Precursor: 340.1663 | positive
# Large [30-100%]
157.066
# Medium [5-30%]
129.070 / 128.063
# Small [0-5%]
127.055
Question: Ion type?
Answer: [M+H]+
Question: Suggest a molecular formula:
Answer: C19H21N3O3
Question: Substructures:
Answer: amide; benzene ring; morpholine
Question: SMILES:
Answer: Cc1nnc(C2CN(C(=O)c3ccc4c(c3)CCC=C4)CC(C)O2)o1
Question: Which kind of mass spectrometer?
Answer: Bruker timsTOF Pro 2
Question: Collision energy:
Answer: 40 eV
Question: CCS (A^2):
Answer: 182.1
